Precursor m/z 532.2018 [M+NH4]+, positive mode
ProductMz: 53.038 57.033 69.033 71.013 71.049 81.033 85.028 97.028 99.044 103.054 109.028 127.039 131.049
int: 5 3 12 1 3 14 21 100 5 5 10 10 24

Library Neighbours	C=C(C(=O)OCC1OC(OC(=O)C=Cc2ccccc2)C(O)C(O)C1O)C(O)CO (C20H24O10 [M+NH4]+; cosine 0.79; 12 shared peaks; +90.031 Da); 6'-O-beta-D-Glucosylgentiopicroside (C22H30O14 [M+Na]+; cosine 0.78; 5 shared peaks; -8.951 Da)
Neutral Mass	514.1686
Formula	C23H30O13
Fragments	131.049 C9H7O+; 97.028 C5H5O2+; 85.028 C4H5O2+; 81.033 C5H5O+; 69.033 C4H5O+
Smiles	C1(O)C(O)C(COC(C)=O)OC(OC2(CO)OC(CO)C(OC(=O)C=Cc3ccccc3)C2O)C1O
Instrument	Orbitrap ID-X
Collision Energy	NCE 60%
